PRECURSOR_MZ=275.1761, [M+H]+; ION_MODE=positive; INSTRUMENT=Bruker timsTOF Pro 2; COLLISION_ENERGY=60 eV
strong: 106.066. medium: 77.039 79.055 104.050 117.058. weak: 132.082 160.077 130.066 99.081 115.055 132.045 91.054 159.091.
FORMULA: C16H22N2O2
SMILES: CC(NC1CCN(c2ccccc2)C1=O)C1CCCO1
